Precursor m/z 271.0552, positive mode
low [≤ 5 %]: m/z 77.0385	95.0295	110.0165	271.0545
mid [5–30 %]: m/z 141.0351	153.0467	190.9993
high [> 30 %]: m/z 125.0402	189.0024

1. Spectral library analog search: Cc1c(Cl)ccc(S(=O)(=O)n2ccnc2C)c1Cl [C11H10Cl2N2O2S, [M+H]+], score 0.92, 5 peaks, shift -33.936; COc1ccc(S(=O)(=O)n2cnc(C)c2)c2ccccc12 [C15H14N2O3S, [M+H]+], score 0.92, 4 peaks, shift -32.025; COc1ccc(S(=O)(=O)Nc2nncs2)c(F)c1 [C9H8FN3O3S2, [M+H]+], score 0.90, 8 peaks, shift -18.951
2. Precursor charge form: [M+H]+
3. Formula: C11H11FN2O3S
4. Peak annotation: 189.0024 C7H6FO3S+; 125.0402 C7H6FO+
5. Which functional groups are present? methoxy, benzene ring, pyrazole, aryl fluoride
6. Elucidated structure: c1(C)ccn(S(=O)(=O)c2ccc(F)c(OC)c2)n1
7. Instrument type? Bruker timsTOF Pro 2
8. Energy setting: 20 eV
9. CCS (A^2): 154.4
